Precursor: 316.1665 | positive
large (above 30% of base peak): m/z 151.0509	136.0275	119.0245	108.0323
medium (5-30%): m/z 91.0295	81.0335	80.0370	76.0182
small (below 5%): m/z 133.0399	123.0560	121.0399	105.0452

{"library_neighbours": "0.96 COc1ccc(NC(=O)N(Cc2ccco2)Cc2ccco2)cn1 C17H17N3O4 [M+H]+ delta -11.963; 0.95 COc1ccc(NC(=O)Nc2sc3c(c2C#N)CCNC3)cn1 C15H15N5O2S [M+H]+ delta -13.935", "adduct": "[M+H]+", "neutral_mass": "315.1583", "formula": "C17H21N3O3", "groups": "methoxy, urea, pyridine, furan", "smiles": "COc1ccc(NC(=O)N(Cc2ccco2)C2CCCC2)cn1", "instrument": "Bruker timsTOF Pro 2", "collision_energy": "60 eV", "ccs": "178.6"}
